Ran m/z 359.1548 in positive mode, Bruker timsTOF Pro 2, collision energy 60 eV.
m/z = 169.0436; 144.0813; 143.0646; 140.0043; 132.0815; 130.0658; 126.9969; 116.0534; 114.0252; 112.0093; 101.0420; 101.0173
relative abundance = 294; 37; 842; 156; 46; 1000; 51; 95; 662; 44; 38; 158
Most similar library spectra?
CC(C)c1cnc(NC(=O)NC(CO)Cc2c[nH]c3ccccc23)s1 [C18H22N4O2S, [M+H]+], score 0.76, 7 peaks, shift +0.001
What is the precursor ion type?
[M+H]+
What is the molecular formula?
C18H22N4O2S
Which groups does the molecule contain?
alcohol; urea; benzene ring; indole; thiazole
Common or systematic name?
1-[1-hydroxy-3-(1H-indol-3-yl)propan-2-yl]-3-(5-propyl-1,3-thiazol-2-yl)urea
Top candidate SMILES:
CCCc1cnc(NC(=O)NC(CO)Cc2c[nH]c3ccccc23)s1
